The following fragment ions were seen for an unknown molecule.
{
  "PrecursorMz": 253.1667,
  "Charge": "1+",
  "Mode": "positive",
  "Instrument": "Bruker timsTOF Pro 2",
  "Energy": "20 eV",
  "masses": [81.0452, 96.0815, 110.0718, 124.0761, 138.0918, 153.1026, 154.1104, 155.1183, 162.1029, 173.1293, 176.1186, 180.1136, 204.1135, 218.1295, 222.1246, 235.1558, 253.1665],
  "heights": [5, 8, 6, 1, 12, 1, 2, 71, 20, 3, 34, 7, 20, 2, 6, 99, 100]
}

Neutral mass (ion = [M+H]+): 253.1667 - 1.0073 = 252.1594 Da.
We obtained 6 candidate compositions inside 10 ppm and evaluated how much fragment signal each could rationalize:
C12H20N4O2 +3.2 ppm, 89%
C7H21ClN8 +6.6 ppm, 2%
C11H24O6 +8.5 ppm, 0%
Only C12H20N4O2 explains m/z 235.1558, assigning it to C12H19N4O+; C7H21ClN8 does not.
Assigned: C12H20N4O2; ppm error +3.2; rings + double bonds 5.
Fragment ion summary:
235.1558 C12H19N4O+, loss of water (H2O)
204.1135 C11H14N3O+, loss of CH7NO
176.1186 C10H14N3+, loss of C2H7NO2
162.1029 C9H12N3+, loss of C3H9NO2
155.1183 C8H15N2O+, loss of C4H6N2O
138.0918 C8H12NO+, loss of C4H9N3O
96.0815 C6H10N+, loss of C6H11N3O2
Interpreted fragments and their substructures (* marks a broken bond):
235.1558 *C1(CC(=O)NC)CCCN(Cc2cc[nH]n2)C1
204.1135 *C(=O)CC1(*)CCCN(Cc2cc[nH]n2)C1
176.1186 *CC1(*)CCCN(Cc2cc[nH]n2)C1
162.1029 *C1(*)CCCN(Cc2cc[nH]n2)C1
Result: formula C12H20N4O2, SMILES CNC(=O)CC1(O)CCCN(Cc2cc[nH]n2)C1
